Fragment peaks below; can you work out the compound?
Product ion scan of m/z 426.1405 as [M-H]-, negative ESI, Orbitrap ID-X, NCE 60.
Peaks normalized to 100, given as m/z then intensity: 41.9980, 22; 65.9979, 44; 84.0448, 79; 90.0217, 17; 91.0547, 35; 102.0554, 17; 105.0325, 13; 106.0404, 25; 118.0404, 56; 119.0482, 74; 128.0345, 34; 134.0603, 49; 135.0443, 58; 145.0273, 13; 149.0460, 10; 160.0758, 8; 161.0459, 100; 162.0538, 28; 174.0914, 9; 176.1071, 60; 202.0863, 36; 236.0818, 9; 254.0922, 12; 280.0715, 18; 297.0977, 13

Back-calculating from [M-H]-, 426.1405 + 1.0073 yields a neutral mass of 427.1478 Da.
My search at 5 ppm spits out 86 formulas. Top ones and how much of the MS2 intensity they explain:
C21H22FN5O2S -0.1 ppm, 96%
C12H24F2N9O2PS -0.4 ppm, 100%
C14H22N9O5P -0.9 ppm, 100%
C20H21N5O6 -3.3 ppm, 100%
Tie-break: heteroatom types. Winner C20H21N5O6 (-3.3 ppm, RDBE 13); runner-up C14H22N9O5P needs more element kinds.
Product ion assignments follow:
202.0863 C12H12NO2-, loss of C8H8N4O4
176.1071 C11H14NO-, loss of C9H6N4O5
134.0603 C8H8NO-, loss of C12H12N4O5
128.0345 C5H6NO3-, loss of C15H14N4O3
119.0482 C6H5N3-, loss of C14H15N2O6
118.0404 C6H4N3-, loss of C14H16N2O6
91.0547 C7H7-, loss of C13H13N5O6
84.0448 C4H6NO-, loss of C16H14N4O5
65.9979 C3NO-, loss of C17H20N4O5
Which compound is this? (2S)-2-[[4-[2-(4-hydroxy-2-imino-1,7-dihydropyrrolo[2,3-d]pyrimidin-5-yl)ethyl]benzoyl]amino]pentanedioic acid, C20H21N5O6, SMILES Nc1nc(=O)c2c(CCc3ccc(C(=O)NC(CCC(=O)O)C(=O)O)cc3)c[nH]c2[nH]1.
